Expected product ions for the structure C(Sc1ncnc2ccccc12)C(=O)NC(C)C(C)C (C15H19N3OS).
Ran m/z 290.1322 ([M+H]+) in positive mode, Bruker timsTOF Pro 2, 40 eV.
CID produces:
strong (>30%): 144.0685 163.0328 [C8H7N2S+] 177.0482 [C9H9N2S+]
medium (5-30%): 86.0963 [C5H12N+] 129.0450 [C8H5N2+] 131.0609 [C8H7N2+] 135.0808 146.0720 147.0556 162.0251 [C8H6N2S+] 175.0329 [C9H7N2S+]
weak (<5%): 71.0859 [C5H11+] 74.0062 [C2H4NS+] 117.0573 165.0289 203.0275 [C10H7N2OS+]
CCS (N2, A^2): 172.7
